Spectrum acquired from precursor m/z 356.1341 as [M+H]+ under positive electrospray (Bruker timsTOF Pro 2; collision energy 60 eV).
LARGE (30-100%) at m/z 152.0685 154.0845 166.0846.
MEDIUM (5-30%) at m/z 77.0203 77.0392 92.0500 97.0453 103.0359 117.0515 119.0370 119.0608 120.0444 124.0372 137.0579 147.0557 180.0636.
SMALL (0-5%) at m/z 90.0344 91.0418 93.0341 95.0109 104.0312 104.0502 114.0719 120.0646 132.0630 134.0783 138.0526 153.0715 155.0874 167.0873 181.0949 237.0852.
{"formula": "C15H16F3N5O2", "smiles": "O=C(Cn1nnn(-c2ccccc2)c1=O)N1CCCC(C(F)(F)F)C1"}
